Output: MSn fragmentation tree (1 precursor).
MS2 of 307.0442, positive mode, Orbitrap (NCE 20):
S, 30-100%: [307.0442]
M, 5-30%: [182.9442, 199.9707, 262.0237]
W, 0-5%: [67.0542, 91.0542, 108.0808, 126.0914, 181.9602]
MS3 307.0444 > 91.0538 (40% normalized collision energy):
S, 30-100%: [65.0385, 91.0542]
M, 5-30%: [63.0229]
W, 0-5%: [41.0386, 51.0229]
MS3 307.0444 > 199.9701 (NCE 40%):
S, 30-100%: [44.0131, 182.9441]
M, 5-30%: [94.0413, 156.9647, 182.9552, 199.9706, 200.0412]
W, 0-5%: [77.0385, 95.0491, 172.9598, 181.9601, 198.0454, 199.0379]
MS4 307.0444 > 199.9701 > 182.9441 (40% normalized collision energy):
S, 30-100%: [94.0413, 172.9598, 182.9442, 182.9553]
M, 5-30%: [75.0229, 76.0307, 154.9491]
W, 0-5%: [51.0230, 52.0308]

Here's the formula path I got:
C14H16BrN2O+ -(C7H9BrN2O)-> C7H7+
C14H16BrN2O+ -(C7H9N)-> C7H7BrNO+ -(H3N)-> C7H4BrO+
- Which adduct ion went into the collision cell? [M+H]+
- Which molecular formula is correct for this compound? C14H15BrN2O
- Write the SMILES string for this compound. O=C(NN=C1CC2CCC1C2)c1ccccc1Br
